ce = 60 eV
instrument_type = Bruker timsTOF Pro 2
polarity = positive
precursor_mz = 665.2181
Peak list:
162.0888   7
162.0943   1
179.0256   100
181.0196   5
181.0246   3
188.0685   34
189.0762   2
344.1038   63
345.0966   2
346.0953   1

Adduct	[2M+Na]+
Neutral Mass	321.1147
Precursor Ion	C30H38N6NaO6S2+
Fragments	344.1038 C15H19N3NaO3S+, 188.0685 C9H11NNaO2+, 179.0256 C6H8N2NaOS+
Formula	C15H19N3O3S
Rdbe	8
Groups	urea; thiazole
Smiles	O=C(NCC1CC2OC1C1CC21)Nc1nc2c(s1)COCC2
